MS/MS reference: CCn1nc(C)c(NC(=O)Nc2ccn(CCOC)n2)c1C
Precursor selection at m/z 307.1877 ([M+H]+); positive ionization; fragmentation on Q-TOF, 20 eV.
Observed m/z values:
<pre>
110.072:7 "C5H8N3+"
140.119:19 "C7H14N3+"
142.098:100 "C6H12N3O+"
166.098:52 "C8H12N3O+"
168.078:6 "C7H10N3O2+"
307.188:100 "C14H23N6O2+"
</pre>
